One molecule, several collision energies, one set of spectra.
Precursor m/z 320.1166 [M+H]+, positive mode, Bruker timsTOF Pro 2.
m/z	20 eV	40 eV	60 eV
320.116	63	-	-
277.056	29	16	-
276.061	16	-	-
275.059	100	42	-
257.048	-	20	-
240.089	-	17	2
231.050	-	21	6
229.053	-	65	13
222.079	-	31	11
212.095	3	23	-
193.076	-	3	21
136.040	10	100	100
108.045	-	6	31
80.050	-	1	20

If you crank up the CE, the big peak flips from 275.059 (C14H12ClN2O2+) to 136.040 (C7H6NO2+).
FRAGMENTS: 275.059 C14H12ClN2O2+, 257.048 C14H10ClN2O+, 229.053 C13H10ClN2+, 136.040 C7H6NO2+, 108.045 C6H6NO+, 80.050 C5H6N+
FORMULA: C16H18ClN3O2
SMILES: Cc1ccc(C(=O)Nc2ccc(Cl)c(CN(C)C)c2)c(=O)[nH]1
